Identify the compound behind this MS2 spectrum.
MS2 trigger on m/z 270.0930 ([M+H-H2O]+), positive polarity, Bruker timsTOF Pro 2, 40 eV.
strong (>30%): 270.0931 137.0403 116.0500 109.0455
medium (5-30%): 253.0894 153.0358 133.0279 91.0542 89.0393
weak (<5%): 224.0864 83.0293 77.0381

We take [M+H-H2O]+, so the intact neutral weighs 270.0930 + 17.0033 = 287.0963 Da.
35 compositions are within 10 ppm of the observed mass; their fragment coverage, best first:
C16H14FNO3 +1.8 ppm, 100%
C13H15F2NO4 -2.2 ppm, 100%
C10H15FN5O2P +5.4 ppm, 98%
Coverage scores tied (C16H14FNO3, C13H15F2NO4); formula set to C16H14FNO3 (+1.8 ppm, RDBE 10).
So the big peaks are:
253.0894 C16H12FNO+, loss of HO
224.0864 C15H11FN+, loss of CH2O2
153.0358 C8H6FO2+, loss of C8H7N
137.0403 C8H6FO+, loss of C8H7NO
133.0279 C8H5O2+, loss of C8H8FN
116.0500 C8H6N+, loss of C8H7FO2
109.0455 C7H6F+, loss of C9H7NO2; fluorobenzyl
91.0542 C7H7+, loss of C9H6FNO2; benzyl/tropylium
77.0381 C6H5+, loss of C10H8FNO2; phenyl
Possible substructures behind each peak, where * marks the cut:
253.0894 *Cc1cc(F)cc(C*)c1OCc1ccccc1C#N
153.0358 *c1c(CO)cc(F)cc1CO
133.0279 *c1cc(CO)c(*)c(CO)c1
116.0500 *Cc1ccccc1C#N
In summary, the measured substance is N#Cc1ccccc1COc1c(CO)cc(F)cc1CO, of composition C16H14FNO3.
Heads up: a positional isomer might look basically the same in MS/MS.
